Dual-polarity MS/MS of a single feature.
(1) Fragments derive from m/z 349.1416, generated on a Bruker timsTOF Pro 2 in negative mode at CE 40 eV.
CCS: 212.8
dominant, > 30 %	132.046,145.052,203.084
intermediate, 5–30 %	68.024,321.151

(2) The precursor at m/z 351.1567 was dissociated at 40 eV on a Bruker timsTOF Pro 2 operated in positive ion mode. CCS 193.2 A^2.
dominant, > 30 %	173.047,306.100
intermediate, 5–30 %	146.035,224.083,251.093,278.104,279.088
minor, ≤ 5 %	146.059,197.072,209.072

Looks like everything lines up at 350.1489 from 349.1416 as [M-H]-, 350.1494 from 351.1567 as [M+H]+ neutral.
Which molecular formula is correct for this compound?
C18H18N6O2
Annotated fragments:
from the [M+H]+ precursor, 306.100 C16H12N5O2+, 278.104 C15H12N5O+, 224.083 C13H10N3O+, 209.072 C13H9N2O+, 173.047 C8H5N4O+
SMILES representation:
CCNC(=O)c1ccc(C)c(NC(=O)c2ccc(-n3cncn3)nc2)c1
Putative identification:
N-[5-(ethylcarbamoyl)-2-methylphenyl]-6-(1H-1,2,4-triazol-1-yl)pyridine-3-carboxamide
